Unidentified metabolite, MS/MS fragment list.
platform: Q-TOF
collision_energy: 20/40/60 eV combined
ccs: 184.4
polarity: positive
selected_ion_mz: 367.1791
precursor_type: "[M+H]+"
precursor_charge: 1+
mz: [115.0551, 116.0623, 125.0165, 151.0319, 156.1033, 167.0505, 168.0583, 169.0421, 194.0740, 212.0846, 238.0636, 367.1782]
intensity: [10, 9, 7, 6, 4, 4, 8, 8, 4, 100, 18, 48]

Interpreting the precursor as [M+H]+ gives M = 367.1791 - 1.0073, i.e. 366.1718 Da.
Accurate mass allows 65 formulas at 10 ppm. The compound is C19H27ClN2O3 (+2.2 ppm, 7 rings plus double bonds).
Main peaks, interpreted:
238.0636 C12H13ClNO2+, loss of C7H15NO
212.0846 C11H15ClNO+, loss of C8H13NO2
169.0421 C9H10ClO+, loss of C10H18N2O2
116.0623 C9H8+, loss of C10H20ClN2O3
115.0551 C9H7+, loss of C10H21ClN2O3
Fragment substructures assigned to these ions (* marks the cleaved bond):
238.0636 *C(=O)N1CCOC(c2cccc(Cl)c2)C1C
212.0846 *N1CCOC(c2cccc(Cl)c2)C1C
Best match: CC1C(c2cccc(Cl)c2)OCCN1C(=O)NCCC1CCCOC1 [C19H27ClN2O3]
